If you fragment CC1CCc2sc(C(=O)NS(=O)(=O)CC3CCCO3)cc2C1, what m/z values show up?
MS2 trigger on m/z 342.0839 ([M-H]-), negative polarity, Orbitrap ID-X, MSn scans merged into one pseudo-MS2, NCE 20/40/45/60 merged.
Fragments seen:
41.998:22[CNO-] 63.962:2[O2S-] 147.027:2[C9H7S-] 151.058:11[C9H11S-] 342.084:100[C15H20NO4S2-]
